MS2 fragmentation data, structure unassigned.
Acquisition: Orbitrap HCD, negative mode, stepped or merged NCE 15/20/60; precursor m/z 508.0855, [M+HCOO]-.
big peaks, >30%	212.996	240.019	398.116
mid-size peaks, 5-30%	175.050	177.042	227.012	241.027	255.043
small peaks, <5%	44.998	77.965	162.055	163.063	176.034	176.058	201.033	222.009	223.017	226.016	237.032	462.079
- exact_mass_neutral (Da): 463.0872
- Precursor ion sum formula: C21H22N3O8S2-
- Fragment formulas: 462.079 C20H20N3O6S2-; 398.116 C20H20N3O4S-
- Calculated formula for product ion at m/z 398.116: C20H20N3O4S-
- Loss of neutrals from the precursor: CH2O2 (formic acid from the adduct) to 462.079
- Formula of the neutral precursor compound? C20H21N3O6S2
- Number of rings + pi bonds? 12
- Class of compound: Benzenoids > Benzene and substituted derivatives > Sulfanilides
- Functional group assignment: lactam, methoxy, sulfonamide, benzene ring, indole
- Please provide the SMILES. COc1ccc(N2C(=O)CCS2(=O)=O)cc1S(=O)(=O)NCCc1c[nH]c2ccccc12
